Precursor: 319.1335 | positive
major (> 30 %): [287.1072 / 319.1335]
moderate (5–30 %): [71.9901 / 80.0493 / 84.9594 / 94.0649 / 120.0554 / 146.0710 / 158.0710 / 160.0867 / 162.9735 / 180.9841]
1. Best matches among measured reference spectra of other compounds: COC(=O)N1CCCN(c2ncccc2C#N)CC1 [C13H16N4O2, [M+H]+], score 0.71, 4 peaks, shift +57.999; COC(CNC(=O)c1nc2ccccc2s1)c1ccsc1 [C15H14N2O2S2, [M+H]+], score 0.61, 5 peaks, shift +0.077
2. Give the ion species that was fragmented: [M+H]+
3. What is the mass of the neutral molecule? 318.1263
4. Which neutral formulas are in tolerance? C14H18N6OS (-0.2 ppm), C16H21F3OS (-0.9 ppm), C9H21F2N4O4P (-2.0 ppm), C10H21ClF2N4O3 (-2.5 ppm); 26 CHNOPSFCl formulas within 5 ppm
5. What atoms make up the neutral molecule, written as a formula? C14H18N6OS
6. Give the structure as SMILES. COCc1nsc(N2CC3CN(c4cnccn4)CC3C2)n1
7. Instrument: Orbitrap ID-X
8. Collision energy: stepped or merged NCE 20/30/45/60
